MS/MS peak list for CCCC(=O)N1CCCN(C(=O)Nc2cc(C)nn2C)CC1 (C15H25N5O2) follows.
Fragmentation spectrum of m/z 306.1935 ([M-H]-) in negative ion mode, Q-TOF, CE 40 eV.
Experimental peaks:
70.0660	31
86.0610	100
98.0619	3
112.0765	5
236.1507	3
CCS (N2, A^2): 176.6
